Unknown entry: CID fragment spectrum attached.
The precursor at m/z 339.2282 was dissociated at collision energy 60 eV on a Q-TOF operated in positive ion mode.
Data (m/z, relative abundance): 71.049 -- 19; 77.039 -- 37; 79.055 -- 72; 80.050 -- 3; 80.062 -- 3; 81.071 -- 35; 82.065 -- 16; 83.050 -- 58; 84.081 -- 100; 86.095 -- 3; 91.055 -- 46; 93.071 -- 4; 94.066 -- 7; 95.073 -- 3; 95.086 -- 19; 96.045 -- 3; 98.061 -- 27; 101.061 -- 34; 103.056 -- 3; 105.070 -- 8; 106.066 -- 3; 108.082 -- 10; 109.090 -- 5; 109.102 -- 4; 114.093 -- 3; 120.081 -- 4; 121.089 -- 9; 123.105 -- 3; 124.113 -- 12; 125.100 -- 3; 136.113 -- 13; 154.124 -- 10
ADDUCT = [M+H]+
NEUTRAL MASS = 338.2206
FORMULA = C18H30N2O4
RDBE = 5
GROUPS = urea, morpholine
NAME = 7,7-dimethyl-N-{5-oxaspiro[3.5]nonan-8-yl}-2,6-dioxa-9-azaspiro[4.5]decane-9-carboxamide
SMILES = CC1(C)CN(C(=O)NC2CCOC3(CCC3)C2)CC2(CCOC2)O1
